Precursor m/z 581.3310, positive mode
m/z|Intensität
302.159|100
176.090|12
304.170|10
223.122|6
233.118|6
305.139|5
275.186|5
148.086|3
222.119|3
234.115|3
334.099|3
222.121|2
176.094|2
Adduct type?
[2M+Na]+
What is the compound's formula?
C13H21N5O2
Enter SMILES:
COCCN1C(=O)NC2CN(Cc3cc[nH]n3)CCC21
Instrument:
Bruker timsTOF Pro 2
Energy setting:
40 eV
